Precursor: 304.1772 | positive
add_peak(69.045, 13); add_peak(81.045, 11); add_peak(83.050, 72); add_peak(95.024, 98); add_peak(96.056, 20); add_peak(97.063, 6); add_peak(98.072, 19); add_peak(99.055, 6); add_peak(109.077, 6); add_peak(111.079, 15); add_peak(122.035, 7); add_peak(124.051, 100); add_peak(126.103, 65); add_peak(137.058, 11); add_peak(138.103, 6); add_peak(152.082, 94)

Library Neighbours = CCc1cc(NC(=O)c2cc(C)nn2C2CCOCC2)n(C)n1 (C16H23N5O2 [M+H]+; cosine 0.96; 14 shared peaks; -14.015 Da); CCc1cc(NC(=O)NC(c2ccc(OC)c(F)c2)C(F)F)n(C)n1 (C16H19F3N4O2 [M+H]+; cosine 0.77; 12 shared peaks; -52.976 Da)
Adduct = [M+H]+
Candidate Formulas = C15H21N5O2 (+1.3 ppm), C13H20F3N5 (+9.4 ppm), C12H25N5O2S (-9.8 ppm); 14 CHNOPSFCl formulas within 10 ppm
Formula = C15H21N5O2
Fragments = 152.082 C7H10N3O+; 126.103 C6H12N3+; 124.051 C5H6N3O+; 98.072 C4H8N3+; 96.056 C4H6N3+; 95.024 C4H3N2O+; 83.050 C5H7O+; 69.045 C3H5N2+
Rdbe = 8
Smiles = CCc1cc(NC(=O)c2ccnn2C2CCOCC2)n(C)n1
Instrument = Bruker timsTOF Pro 2
Collision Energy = 60 eV
Ccs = 182.1
